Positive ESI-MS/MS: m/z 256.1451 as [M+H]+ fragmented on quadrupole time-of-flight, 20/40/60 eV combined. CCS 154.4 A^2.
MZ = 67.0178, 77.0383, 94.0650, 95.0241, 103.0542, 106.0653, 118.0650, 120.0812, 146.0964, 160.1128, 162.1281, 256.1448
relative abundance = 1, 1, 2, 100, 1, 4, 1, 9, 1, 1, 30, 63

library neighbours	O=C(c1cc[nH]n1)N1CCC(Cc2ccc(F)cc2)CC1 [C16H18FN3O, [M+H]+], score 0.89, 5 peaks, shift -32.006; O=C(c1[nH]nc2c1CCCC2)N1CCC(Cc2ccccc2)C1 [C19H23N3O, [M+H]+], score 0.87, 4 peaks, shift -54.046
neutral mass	255.1372
formula	C15H17N3O
fragments	162.1281 C11H16N+, 120.0812 C8H10N+, 106.0653 C7H8N+, 95.0241 C4H3N2O+
smiles	CC1CCCN(C(=O)c2cc[nH]n2)c2ccccc21
